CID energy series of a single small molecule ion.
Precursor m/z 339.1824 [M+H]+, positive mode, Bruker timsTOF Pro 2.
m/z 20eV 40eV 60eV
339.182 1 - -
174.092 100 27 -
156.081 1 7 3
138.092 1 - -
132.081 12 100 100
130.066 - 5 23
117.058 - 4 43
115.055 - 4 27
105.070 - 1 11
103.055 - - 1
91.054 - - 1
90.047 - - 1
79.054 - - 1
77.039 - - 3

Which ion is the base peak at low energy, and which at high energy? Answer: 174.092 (C11H12NO+) and 132.081 (C9H10N+), respectively.
Formula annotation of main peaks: 174.092 C11H12NO+, 132.081 C9H10N+, 130.066 C9H8N+, 117.058 C8H7N+, 115.055 C9H7+, 105.070 C8H9+
Proposed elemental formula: C19H22N4O2
Putative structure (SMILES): C#CCCC1(CCC(=O)NC2CCN(C(C)=O)c3ccccc32)N=N1
